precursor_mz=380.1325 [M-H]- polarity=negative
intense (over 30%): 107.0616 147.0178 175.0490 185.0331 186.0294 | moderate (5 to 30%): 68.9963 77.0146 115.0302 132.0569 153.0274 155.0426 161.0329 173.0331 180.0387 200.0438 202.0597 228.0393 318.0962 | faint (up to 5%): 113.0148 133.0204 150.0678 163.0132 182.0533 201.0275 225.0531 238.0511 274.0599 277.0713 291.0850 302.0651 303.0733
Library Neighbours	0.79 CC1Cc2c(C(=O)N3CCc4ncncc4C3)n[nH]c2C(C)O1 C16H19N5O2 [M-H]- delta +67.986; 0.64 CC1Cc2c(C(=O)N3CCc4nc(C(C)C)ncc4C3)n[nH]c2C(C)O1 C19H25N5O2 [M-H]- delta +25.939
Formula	C17H18F3N5O2
Precursor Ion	C17H17F3N5O2-
Fragments	186.0294 C7H3F3N3-; 185.0331 C8H4F3N2-; 175.0490 C7H6F3N2-; 147.0178 C5H2F3N2-; 107.0616 C6H7N2-
Smiles	CC1Cc2c(C(=O)N3CCc4nc(C(F)(F)F)ncc4C3)n[nH]c2C(C)O1
Instrument	Bruker timsTOF Pro 2
Collision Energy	60 eV
Ccs	191.9
